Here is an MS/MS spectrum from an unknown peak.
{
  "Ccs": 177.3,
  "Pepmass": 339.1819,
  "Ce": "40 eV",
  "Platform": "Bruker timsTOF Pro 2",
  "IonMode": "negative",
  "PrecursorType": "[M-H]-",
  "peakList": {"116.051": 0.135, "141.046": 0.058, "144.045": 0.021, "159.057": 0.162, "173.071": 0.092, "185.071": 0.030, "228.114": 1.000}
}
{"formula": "C19H24N4O2", "smiles": "O=C(CCN1CCN(C(=O)c2cccc3cc[nH]c23)CC1)NC1CC1"}
